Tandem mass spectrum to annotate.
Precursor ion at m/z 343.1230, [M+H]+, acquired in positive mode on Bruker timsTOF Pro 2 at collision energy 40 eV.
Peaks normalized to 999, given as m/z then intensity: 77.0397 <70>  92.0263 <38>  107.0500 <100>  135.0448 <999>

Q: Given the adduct [M+H]+, what is the neutral mass? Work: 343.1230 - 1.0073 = 342.1157 Da.
formula_candidates=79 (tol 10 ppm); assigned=C17H18N4O2S; error=+2.0 ppm; rdbe=11
Key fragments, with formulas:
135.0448 C8H7O2+, loss of C9H12N4S; methylenedioxybenzyl or methoxybenzoyl
107.0500 C7H7O+, loss of C10H12N4OS
77.0397 C6H5+, loss of C11H14N4O2S; phenyl
Candidate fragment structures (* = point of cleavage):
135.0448 *C(=O)c1ccc(OC)cc1
107.0500 *c1ccc(OC)cc1
77.0397 *c1ccc(*)cc1
Output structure COc1ccc(C(=O)N2CCN(c3snc(C)c3C#N)CC2)cc1, formula C17H18N4O2S.
